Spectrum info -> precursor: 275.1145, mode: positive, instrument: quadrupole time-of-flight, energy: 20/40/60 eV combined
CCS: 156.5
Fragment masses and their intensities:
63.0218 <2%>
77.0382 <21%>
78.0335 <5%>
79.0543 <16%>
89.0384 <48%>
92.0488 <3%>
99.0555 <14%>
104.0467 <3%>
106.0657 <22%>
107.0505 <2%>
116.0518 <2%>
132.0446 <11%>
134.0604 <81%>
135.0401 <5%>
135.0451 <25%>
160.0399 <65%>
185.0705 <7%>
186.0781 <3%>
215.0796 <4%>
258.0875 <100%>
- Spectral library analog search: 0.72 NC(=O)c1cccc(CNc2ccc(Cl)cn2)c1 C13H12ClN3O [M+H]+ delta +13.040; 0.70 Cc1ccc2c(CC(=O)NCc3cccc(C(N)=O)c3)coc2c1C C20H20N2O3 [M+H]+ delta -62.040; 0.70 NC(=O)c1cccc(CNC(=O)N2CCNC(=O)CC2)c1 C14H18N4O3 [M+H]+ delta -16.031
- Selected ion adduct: [M+H]+
- Anyone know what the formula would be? C13H14N4O3
- Annotate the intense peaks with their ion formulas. 258.0875 C13H12N3O3+, 160.0399 C9H6NO2+, 134.0604 C8H8NO+, 106.0657 C7H8N+, 89.0384 C7H5+
- Predicted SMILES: Cc1cc(NC(=O)NCc2cccc(C(N)=O)c2)no1
